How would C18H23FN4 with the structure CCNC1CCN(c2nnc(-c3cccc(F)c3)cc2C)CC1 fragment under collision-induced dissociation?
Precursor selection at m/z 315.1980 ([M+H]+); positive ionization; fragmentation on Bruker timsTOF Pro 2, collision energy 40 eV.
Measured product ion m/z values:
Major (> 30 %):
216.094 [C12H11FN3+]
Moderate (5–30 %):
270.141 [C16H17FN3+] 242.109 [C14H13FN3+] 187.068 [C11H8FN2+]
Minor (≤ 5 %):
228.093 [C13H11FN3+] 189.083 [C11H10FN2+]
Ion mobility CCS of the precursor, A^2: 177.9
